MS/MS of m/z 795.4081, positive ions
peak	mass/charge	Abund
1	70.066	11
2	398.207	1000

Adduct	[2M+H]+
Formula	C22H27N3O4
Fragments	398.207 C22H28N3O4+
Groups	amide; secondary amine; benzene ring; piperidine; furan
Smiles	O=C(Nc1cccc(OCC(=O)N2CCCC3CNCCCC32)c1)c1ccco1
Instrument	Bruker timsTOF Pro 2
Collision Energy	40 eV
Ccs	273.7
